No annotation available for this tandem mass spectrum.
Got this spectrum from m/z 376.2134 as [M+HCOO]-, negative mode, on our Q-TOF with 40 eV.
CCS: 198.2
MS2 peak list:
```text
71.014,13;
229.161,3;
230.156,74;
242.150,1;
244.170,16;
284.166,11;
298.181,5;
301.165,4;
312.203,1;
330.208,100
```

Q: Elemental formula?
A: C20H29NO3
Q: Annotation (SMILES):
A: CC1(C)CCC(C)(C)c2cc(C(=O)NCC3(O)CCOC3)ccc21
